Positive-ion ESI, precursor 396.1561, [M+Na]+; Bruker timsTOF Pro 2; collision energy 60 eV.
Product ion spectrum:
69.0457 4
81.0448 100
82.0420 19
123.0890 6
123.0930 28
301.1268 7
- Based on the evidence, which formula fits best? C19H24ClN5O
- Proposed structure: CCCN(Cc1ccn(C(C)C)n1)Cc1nnc(-c2ccccc2Cl)o1
